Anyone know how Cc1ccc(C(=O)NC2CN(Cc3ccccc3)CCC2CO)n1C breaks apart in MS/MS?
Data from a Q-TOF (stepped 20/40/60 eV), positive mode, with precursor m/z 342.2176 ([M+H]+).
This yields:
strong (>30%): 91.0547 [C7H7+] 122.0606 [C7H8NO+] 247.1449 [C14H19N2O2+] 342.2186 [C20H28N3O2+]
medium (5-30%): 94.0657 [C6H8N+] 204.1392 [C13H18NO+]
weak (<5%): 96.0814 [C6H10N+] 186.1285 [C13H16N+] 325.1929 [C20H25N2O2+]
